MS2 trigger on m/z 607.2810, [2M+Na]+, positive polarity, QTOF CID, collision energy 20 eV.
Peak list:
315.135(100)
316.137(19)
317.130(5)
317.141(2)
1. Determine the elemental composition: C12H24N2O4S
